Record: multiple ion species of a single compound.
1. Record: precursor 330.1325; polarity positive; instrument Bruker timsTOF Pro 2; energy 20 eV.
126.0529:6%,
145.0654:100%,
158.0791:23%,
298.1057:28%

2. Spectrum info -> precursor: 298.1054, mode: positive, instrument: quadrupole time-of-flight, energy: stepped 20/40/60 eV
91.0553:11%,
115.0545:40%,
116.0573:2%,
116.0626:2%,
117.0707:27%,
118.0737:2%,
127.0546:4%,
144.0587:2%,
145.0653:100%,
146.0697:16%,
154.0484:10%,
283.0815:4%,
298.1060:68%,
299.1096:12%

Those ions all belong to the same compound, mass 329.1252 from 330.1325 as [M+H]+, 329.1243 from 298.1054 as [M+H-CH3OH]+.
{"formula": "C16H18F3NO3", "fragments": "from the [M+H-CH3OH]+ precursor, 283.0815 C14H12F3NO2+, 154.0484 C5H7F3NO+, 145.0653 C10H9O+, 127.0546 C10H7+, 115.0545 C9H7+", "smiles": "COCCN(CC(F)(F)F)C(=O)C(C)c1cc2ccccc2o1"}
